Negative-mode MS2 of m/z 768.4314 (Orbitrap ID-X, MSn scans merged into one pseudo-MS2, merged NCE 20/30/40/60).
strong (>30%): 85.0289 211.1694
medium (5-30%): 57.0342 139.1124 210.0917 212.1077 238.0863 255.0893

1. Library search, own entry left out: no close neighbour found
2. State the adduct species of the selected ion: [M-H]-
3. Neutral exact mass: 769.4401
4. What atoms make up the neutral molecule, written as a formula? C43H63NO11
5. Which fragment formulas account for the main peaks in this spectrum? 211.1694 C13H23O2-, 139.1124 C9H15O-, 85.0289 C4H5O2-, 57.0342 C3H5O-
6. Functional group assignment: lactone; alcohol; methoxy
7. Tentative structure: COC1CC(OC2C(C)=CCC3CC(CC4(CCC(C)C(C5CCCCC5)O4)O3)OC(=O)C3C=C(C)C(=NO)C4OCC(=CC=CC2C)C34O)OC(C)C1O
8. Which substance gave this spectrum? selamectin
